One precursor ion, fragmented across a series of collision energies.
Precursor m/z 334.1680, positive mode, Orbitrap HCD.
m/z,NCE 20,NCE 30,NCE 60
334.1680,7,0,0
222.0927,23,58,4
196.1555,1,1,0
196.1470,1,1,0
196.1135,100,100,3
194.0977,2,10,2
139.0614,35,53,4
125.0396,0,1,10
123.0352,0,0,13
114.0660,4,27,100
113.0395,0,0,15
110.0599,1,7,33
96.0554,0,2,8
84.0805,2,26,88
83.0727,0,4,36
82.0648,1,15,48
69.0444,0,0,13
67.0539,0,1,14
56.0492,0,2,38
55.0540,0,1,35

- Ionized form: [M+H]+
- Assign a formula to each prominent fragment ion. 222.0927 C12H13FNO2+, 196.1135 C11H15FNO+, 139.0614 C5H7N4O+, 113.0395 C6H6FO+, 110.0599 C6H8NO+, 84.0805 C5H10N+, 83.0727 C5H9N+, 82.0648 C5H8N+
- Give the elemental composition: C16H20FN5O2
- Report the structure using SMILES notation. c1cc(OCC2CCCN2C(=O)NCc2ncn(C)n2)ccc1F
